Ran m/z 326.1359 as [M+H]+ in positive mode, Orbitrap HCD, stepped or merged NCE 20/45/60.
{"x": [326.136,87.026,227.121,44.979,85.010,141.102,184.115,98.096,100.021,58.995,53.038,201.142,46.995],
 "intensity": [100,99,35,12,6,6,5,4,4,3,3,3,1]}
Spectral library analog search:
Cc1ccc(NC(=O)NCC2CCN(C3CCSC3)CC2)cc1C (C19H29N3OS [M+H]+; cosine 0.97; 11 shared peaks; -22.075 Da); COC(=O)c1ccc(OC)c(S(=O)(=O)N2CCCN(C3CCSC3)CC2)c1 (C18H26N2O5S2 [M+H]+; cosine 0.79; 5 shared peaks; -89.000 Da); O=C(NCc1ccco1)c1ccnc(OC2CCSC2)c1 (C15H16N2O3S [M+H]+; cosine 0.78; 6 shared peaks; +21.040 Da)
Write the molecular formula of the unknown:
C15H23N3OS2
Can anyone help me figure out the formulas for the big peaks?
227.121 C11H19N2OS+; 141.102 C7H13N2O+; 87.026 C4H7S+; 85.010 C4H5S+; 44.979 CHS+
Deduced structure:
O=C(NCC1CCN(C2CCSC2)CC1)Nc1cccs1
